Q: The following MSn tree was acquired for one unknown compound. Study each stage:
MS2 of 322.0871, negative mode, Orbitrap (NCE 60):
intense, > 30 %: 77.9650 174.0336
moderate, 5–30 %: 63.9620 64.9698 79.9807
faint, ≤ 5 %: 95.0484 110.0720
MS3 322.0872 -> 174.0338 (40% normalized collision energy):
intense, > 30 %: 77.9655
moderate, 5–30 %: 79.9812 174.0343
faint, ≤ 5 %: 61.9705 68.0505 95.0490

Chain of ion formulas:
C14H16N3O4S- -(C9H8O2)-> C5H8N3O2S-
{"adduct": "[M-H]-", "formula": "C14H17N3O4S", "smiles": "Cc1cnn(C)c1S(=O)(=O)NCc1ccccc1CC(=O)O"}
